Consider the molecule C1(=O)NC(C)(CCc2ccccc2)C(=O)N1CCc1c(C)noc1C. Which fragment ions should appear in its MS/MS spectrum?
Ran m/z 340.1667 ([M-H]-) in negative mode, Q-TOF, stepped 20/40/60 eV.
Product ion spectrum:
111.021 (6), 113.036 (17), 221.080 (3), 236.104 (100), 340.167 (36)
CCS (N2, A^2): 186.0
